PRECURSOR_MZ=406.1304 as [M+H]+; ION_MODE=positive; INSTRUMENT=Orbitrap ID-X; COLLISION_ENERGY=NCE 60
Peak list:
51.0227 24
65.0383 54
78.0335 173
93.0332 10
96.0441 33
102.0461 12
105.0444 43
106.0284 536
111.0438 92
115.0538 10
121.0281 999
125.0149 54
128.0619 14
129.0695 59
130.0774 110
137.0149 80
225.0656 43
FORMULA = C23H20ClN3O2
FRAGMENTS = 130.0774 C10H10+; 106.0284 C6H4NO+; 78.0335 C5H4N+
SMILES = O=C(NCC1(c2ccc(Cl)cc2)CC1)c1ccc(NC(=O)c2ccncc2)cc1
